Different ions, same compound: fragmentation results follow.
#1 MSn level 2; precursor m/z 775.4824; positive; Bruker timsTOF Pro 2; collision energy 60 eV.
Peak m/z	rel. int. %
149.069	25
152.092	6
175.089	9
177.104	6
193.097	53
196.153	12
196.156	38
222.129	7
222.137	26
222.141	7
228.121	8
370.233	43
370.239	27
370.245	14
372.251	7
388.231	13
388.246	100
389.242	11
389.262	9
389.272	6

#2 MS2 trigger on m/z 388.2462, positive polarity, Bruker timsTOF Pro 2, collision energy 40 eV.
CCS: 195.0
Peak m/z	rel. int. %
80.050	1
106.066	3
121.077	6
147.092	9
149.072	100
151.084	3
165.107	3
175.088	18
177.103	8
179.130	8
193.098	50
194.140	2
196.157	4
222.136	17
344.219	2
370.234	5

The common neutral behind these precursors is 387.2376 from 775.4824 as [2M+H]+, 387.2389 from 388.2462 as [M+H]+.
FORMULA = C19H29N7O2
FRAGMENTS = from the [2M+H]+ precursor, 388.246 C19H30N7O2+; 222.137 C10H16N5O+; 196.156 C9H18N5+; 193.097 C10H13N2O2+; 149.069 C8H9N2O+
SMILES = c12nn(C)c(C(=O)N3CCC(c4nc(N(C)C)n[nH]4)CC3)c1CC(C)OC2C
